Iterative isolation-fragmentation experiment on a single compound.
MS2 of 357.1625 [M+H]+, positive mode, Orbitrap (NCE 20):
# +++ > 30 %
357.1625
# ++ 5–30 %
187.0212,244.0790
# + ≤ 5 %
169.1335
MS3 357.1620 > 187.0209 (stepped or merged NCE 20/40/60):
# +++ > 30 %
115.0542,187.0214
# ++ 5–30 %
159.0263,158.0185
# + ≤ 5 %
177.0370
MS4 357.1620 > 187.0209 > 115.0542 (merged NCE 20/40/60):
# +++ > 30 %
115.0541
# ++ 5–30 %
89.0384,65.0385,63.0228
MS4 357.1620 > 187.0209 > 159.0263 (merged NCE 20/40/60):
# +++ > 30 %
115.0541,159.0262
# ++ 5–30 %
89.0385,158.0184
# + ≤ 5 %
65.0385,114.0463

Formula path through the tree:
C20H25N2O2S+ -(C9H18N2O)-> C11H7OS+ -(CO)-> C10H7S+
Q: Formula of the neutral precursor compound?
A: C20H24N2O2S
Q: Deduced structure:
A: O=C(c1ccc(-c2ccsc2)cc1)N1CCCN(C2CCOC2)CC1
